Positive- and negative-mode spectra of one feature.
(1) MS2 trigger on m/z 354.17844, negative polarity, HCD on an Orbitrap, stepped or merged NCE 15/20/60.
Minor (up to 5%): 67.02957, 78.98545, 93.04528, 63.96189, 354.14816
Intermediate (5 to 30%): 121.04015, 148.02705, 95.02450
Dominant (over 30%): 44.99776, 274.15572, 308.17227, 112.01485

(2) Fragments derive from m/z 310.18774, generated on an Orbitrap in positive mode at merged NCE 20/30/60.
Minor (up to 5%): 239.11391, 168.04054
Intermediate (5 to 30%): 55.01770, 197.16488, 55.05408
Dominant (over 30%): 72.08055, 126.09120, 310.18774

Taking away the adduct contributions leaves 309.1802 from 354.17844 as [M+HCOO]-, 309.1805 from 310.18774 as [M+H]+.
FORMULA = C14H23N5O3
FRAGMENTS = from the [M+HCOO]- precursor, 308.17227 C14H22N5O3-; 121.04015 C6H5N2O-; 112.01485 C3H2N3O2-; 95.02450 C4H3N2O-; 67.02957 C3H3N2-
SMILES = CC(C)(CNC(=O)CCn1cc([N+](=O)[O-])cn1)N1CCCC1
